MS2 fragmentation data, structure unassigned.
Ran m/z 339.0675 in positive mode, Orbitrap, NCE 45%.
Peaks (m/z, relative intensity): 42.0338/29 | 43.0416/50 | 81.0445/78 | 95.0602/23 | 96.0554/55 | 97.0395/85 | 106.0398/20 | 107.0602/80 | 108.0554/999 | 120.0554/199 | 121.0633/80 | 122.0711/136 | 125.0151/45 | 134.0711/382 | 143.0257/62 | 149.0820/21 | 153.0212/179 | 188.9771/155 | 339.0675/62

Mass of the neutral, [M+H]+ basis: 339.0675 - 1.0073 = 338.0602 Da
Got 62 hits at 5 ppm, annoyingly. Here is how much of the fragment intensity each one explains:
C13H15N4O3PS -0.1 ppm, 100%
C14H15ClN4O2S -0.6 ppm, 100%
C9H12F2N6O4S -1.9 ppm, 100%
C11H13ClF2N4O4 +2.6 ppm, 100%
Equally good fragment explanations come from C14H15ClN4O2S and C13H15N4O3PS. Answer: C14H15ClN4O2S, with -0.6 ppm error and RDBE 9.
Top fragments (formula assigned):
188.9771 C7H6ClO2S+, loss of C7H10N4
134.0711 C7H8N3+, loss of C7H8ClNO2S
122.0711 C6H8N3+, loss of C8H8ClNO2S
120.0554 C6H6N3+, loss of C8H10ClNO2S
108.0554 C5H6N3+, loss of C9H10ClNO2S
Explained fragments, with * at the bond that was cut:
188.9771 *S(=O)(=O)c1ccc(C)c(Cl)c1
134.0711 *C1CN(c2cnccn2)C1
122.0711 *CN(C*)c1cnccn1
120.0554 *CN(C*)c1cnccn1
Solution: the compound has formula C14H15ClN4O2S and SMILES Cc1ccc(S(=O)(=O)NC2CN(c3cnccn3)C2)cc1Cl.
